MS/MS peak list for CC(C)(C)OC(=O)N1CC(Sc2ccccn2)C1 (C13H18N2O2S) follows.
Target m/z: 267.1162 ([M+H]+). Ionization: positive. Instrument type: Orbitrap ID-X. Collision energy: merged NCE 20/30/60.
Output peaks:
- intense (30-100%): 150.0371 [C8H8NS+], 211.0535 [C9H11N2O2S+]
- moderate (5-30%): 56.0495 [C3H6N+], 112.0214 [C5H6NS+], 138.0371 [C7H8NS+], 167.0637 [C8H11N2S+], 267.1163 [C13H19N2O2S+]
- faint (0-5%): 96.0443 [C5H6NO+], 117.0572, 193.0430 [C9H9N2OS+]
